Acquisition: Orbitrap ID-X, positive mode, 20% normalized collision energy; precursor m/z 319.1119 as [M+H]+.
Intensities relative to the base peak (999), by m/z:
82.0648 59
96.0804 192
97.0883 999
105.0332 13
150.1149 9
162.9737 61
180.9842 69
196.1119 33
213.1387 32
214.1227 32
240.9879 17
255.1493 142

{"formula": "C16H18N2O3S", "smiles": "Cc1nc(S(=O)(=O)N2CCCC3CC32)c(-c2ccccc2)o1"}
